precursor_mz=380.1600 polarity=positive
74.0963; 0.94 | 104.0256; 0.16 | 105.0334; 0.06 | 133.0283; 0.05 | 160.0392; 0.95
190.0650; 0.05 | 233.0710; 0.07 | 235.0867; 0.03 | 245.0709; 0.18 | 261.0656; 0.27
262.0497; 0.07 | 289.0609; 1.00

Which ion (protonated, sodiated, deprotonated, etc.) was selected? [M+H]+. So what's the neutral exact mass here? 379.1532. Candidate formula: C21H21N3O4. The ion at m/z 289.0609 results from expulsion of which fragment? C4H13NO. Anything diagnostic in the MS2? 105.0334 = benzoyl. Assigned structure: CCN(CC)C(=O)c1ccccc1NC(=O)CN1C(=O)c2ccccc2C1=O. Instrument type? Orbitrap ID-X. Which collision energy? NCE 60.
